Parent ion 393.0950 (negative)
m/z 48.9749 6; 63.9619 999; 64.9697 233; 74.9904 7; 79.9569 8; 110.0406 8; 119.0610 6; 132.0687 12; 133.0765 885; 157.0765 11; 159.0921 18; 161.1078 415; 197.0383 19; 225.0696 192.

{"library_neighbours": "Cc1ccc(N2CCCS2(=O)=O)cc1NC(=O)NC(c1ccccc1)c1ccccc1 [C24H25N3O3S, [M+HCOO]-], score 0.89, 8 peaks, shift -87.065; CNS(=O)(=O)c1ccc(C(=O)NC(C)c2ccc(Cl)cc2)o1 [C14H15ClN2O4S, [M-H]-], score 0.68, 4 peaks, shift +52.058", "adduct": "[M-H]-", "candidate_formulas": "C18H22N2O4S2 (+0.4 ppm), C19H21ClFN2O2P (+2.4 ppm), C13H22F4N2O3S2 (+3.8 ppm), C18H16F6O3 (+4.9 ppm); 95 CHNOPSFCl formulas within 5 ppm", "formula": "C18H22N2O4S2", "fragments": "225.0696 C10H13N2O2S-, 161.1078 C10H13N2-, 133.0765 C8H9N2-, 64.9697 HO2S-, 63.9619 O2S-", "smiles": "Cc1ccc(N2CCCS2(=O)=O)cc1NS(=O)(=O)CCc1ccccc1", "instrument": "Orbitrap ID-X", "collision_energy": "NCE 60%"}
